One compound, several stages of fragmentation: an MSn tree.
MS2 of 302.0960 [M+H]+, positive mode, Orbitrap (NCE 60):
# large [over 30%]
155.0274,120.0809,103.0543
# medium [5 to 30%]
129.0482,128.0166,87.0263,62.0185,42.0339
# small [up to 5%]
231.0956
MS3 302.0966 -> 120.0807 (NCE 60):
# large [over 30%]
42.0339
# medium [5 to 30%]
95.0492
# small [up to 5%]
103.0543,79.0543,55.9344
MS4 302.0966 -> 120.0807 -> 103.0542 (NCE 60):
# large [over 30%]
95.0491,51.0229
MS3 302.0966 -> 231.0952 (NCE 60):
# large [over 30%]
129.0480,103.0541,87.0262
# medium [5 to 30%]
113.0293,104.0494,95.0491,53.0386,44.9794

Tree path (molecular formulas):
C15H16N3O2S+ -(C7H6N2O2S)-> C8H10N+ -(H3N)-> C8H7+
C15H16N3O2S+ -(C2HNO2)-> C13H15N2S+
formula	C15H15N3O2S
smiles	Cc1nc(N2C(=O)NC(C)(c3ccccc3)C2=O)sc1C
